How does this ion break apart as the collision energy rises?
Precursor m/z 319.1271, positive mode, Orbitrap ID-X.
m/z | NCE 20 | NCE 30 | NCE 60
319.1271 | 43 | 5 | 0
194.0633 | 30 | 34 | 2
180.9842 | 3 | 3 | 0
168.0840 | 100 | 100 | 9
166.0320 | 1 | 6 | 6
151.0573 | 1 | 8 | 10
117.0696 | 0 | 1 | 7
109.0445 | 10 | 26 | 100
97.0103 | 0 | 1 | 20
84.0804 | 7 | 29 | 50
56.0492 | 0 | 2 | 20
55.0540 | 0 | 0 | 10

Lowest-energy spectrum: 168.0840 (C9H14NS+) on top. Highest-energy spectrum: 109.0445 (C7H6F+) on top.
ADDUCT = [M+H]+
FORMULA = C17H19FN2OS
SMILES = O=C(NCc1ccc(F)cc1)N1CCC(c2cccs2)CC1
